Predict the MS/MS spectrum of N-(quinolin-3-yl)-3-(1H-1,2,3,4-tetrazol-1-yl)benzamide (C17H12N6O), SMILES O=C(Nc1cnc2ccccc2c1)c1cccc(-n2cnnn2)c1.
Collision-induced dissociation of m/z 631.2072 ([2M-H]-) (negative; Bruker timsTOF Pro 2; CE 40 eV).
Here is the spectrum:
mz <- c(315.0987, 287.0940, 288.0899, 117.0444, 116.0368, 259.0995)
height <- c(1.00, 0.95, 0.26, 0.14, 0.08, 0.06)
assignment <- c("C17H11N6O-", NA, NA, NA, NA, NA)
